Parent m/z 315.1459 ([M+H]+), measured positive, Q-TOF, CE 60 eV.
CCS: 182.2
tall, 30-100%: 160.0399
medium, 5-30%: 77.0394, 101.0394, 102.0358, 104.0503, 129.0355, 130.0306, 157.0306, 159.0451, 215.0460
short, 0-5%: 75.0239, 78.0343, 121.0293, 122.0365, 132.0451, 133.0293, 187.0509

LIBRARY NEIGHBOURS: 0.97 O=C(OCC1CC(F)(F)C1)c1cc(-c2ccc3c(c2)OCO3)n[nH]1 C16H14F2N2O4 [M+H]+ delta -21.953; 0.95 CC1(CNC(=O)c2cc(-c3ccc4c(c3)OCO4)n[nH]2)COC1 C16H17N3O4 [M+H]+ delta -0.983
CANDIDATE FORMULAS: C16H18N4O3 (+2.3 ppm), C14H20F2N4S (+3.0 ppm), C16H18F4N2 (-6.3 ppm), C13H22N4O3S (-8.4 ppm); 41 CHNOPSFCl formulas within 10 ppm
FORMULA: C16H18N4O3
FRAGMENTS: 215.0460 C11H7N2O3+; 187.0509 C10H7N2O2+; 121.0293 C7H5O2+; 77.0394 C6H5+; 75.0239 C6H3+
DIAGNOSTIC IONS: 77.0394 = phenyl
SMILES: NC1(CNC(=O)c2cc(-c3ccc4c(c3)OCO4)[nH]n2)CCC1
